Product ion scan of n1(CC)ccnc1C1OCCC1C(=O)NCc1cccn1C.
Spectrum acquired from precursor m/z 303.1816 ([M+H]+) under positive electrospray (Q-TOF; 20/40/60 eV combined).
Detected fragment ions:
mz_array = np.array([94.0659, 222.1249, 193.0977, 93.0581, 303.1822])
intensity_array = np.array([100, 11, 7, 6, 4])
assignment = ["C6H8N+", "C11H16N3O2+", "C10H13N2O2+", "C6H7N+", "C16H23N4O2+"]
CCS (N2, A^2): 175.6
